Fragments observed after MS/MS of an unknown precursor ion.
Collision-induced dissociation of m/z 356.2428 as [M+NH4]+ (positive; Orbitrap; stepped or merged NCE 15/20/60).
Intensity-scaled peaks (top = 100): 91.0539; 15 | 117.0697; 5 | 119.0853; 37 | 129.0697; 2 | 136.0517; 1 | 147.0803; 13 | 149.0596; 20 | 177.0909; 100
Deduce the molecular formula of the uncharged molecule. C19H30O5. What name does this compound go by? Piperonyl butoxide. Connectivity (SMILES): CCCCOCCOCCOCc1cc2c(cc1CCC)OCO2.
